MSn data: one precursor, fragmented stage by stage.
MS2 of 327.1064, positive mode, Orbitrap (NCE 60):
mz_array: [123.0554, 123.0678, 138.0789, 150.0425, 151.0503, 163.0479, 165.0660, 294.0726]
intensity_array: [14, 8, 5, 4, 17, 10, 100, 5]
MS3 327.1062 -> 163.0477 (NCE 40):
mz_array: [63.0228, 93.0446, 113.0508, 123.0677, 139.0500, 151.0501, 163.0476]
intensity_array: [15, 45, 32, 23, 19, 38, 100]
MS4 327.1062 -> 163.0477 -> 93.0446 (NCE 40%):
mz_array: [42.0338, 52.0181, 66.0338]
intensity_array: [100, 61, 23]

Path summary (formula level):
C14H14F3N4O2+ -(C8H8N2O2)-> C6H6F3N2+ -(CHF3)-> C5H5N2+
- Ion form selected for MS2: [M+H]+
- MolecularFormula: C14H13F3N4O2
- Give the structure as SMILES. Cc1nc(C(=O)NCc2ccnc(OC)c2)cc(C(F)(F)F)n1
